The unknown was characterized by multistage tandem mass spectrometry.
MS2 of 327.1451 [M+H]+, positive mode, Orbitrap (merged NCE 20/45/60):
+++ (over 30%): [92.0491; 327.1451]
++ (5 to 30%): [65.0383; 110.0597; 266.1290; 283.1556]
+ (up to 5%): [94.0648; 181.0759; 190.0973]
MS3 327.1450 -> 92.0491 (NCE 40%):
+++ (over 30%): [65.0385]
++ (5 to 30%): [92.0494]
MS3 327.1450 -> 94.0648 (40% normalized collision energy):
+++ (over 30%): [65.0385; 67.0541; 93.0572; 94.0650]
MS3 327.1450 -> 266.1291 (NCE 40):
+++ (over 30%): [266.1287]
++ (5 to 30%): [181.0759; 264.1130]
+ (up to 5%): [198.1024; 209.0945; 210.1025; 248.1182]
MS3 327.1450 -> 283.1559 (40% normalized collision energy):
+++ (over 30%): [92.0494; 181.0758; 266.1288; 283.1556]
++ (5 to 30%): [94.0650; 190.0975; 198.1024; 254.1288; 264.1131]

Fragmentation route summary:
C17H19N4O3+ -(C11H13N3O3)-> C6H6N+
C17H19N4O3+ -(C11H11N3O3)-> C6H8N+
C17H19N4O3+ -(CH3NO2)-> C16H16N3O+
C17H19N4O3+ -(CO2)-> C16H19N4O+
Composition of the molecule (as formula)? C17H18N4O3
Structure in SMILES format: O=C(NCc1ccnc(N2CCCC2=O)c1)OCc1cccnc1
